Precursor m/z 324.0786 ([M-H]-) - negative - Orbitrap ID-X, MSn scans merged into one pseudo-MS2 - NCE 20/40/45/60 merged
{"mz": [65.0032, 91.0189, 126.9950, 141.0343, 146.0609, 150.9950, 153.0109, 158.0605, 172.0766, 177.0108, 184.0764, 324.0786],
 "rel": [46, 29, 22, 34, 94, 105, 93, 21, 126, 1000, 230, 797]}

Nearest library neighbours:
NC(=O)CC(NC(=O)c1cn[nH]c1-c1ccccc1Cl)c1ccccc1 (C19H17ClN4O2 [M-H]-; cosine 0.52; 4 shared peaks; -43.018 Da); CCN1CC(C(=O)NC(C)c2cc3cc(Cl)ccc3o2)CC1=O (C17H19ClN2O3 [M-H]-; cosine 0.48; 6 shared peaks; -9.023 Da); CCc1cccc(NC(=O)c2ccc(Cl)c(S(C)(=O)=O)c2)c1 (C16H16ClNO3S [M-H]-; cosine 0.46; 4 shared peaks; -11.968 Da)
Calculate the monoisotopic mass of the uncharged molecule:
325.0870
Candidate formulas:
C9H16FN5O5S (+0.8 ppm), C20H11N3O2 (+2.3 ppm), C19H16ClNO2 (-3.3 ppm), C12H21ClNO5P (+4.0 ppm), C11H18Cl2FN5O (-4.2 ppm); 35 CHNOPSFCl formulas within 5 ppm
What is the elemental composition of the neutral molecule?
C19H16ClNO2
Parent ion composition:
C19H15ClNO2-
Give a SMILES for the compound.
C(=O)(Nc1c(C)cccc1C)C1=Cc2cc(Cl)ccc2OC=C1
